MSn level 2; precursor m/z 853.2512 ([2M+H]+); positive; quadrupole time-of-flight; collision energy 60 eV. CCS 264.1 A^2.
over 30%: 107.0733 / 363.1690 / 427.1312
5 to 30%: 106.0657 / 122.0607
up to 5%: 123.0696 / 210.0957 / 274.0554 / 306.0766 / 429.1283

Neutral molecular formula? C20H21F3N2O3S. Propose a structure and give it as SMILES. c1(S(=O)(=O)Nc2cccc(C)c2)cccc(C(=O)N2CCCC(C(F)(F)F)C2)c1.
